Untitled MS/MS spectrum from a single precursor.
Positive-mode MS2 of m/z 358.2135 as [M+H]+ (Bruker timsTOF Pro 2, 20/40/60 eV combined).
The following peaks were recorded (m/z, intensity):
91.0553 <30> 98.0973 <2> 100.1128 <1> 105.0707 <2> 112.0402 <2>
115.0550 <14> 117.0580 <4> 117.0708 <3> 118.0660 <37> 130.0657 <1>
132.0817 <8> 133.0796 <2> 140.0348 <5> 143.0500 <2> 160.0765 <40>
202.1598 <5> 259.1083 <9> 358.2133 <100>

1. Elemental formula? C20H27N3O3
2. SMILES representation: Cc1cc(OCC(=O)NCc2ccc(CN3CCC(C)CC3)cc2)no1
